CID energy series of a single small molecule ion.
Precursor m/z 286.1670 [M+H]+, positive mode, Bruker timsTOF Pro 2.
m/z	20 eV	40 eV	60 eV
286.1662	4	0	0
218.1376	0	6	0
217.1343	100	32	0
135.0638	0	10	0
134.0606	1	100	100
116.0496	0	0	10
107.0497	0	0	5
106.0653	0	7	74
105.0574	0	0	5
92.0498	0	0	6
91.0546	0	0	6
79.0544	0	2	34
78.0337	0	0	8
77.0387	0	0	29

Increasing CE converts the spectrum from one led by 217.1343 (C13H17N2O+) to one led by 134.0606 (C8H8NO+).
fragments: 217.1343 C13H17N2O+; 134.0606 C8H8NO+; 116.0496 C8H6N+; 106.0653 C7H8N+; 79.0544 C6H7+; 77.0387 C6H5+
formula: C15H19N5O
smiles: NC(=O)c1cccc(CN2CCCCC2c2nc[nH]n2)c1
name: 3-{[2-(1H-1,2,4-triazol-3-yl)piperidin-1-yl]methyl}benzamide
